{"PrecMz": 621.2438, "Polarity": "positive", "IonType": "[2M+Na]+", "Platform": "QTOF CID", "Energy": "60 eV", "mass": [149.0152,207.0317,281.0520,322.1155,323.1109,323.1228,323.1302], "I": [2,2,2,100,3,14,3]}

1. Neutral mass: 299.1270
2. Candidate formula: C16H17N3O3
3. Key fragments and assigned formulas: 322.1155 C16H17N3NaO3+
4. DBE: 10
